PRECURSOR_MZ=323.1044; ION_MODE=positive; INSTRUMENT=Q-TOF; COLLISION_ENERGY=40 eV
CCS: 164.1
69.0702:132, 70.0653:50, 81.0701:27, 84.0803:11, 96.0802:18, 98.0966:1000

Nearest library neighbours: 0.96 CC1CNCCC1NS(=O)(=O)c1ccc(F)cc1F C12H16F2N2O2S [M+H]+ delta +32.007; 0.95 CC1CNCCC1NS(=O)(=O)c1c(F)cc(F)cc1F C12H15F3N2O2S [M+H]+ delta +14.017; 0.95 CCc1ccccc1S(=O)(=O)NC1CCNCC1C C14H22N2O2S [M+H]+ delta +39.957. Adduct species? [M+H]+. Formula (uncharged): C13H17F3N2O2S. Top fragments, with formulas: 98.0966 C6H12N+; 70.0653 C4H8N+; 69.0702 C5H9+. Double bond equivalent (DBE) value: 5. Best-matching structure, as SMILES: CC1CCNCC1NS(=O)(=O)c1ccccc1C(F)(F)F. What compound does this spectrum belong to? N-(4-methylpiperidin-3-yl)-2-(trifluoromethyl)benzene-1-sulfonamide.
